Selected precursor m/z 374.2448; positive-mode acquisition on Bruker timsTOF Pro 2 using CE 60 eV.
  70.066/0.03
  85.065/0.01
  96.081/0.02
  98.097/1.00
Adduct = [M+H]+
Formula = C21H31N3O3
Fragments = 98.097 C6H12N+
Smiles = COC1(CC(=O)Nc2ccc(C)c(NC(=O)CN3CCCCC3)c2)CCC1
Name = 2-(1-methoxycyclobutyl)-N-{4-methyl-3-[2-(piperidin-1-yl)acetamido]phenyl}acetamide
